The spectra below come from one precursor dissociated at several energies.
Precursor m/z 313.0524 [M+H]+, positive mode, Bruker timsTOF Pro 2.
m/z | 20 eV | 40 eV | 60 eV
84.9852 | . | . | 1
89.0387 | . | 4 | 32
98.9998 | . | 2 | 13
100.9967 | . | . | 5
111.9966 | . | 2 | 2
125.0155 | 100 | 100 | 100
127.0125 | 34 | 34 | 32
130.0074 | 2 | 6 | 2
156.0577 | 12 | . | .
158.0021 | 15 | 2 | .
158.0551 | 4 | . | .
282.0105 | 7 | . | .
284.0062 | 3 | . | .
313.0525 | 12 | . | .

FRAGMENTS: 158.0021 C4H4N3O2S+, 156.0577 C8H11ClN+, 125.0155 C7H6Cl+, 89.0387 C7H5+
FORMULA: C12H13ClN4O2S
SMILES: CN(Cc1ccc(Cl)cc1)C(=O)CSc1n[nH]c(=O)[nH]1
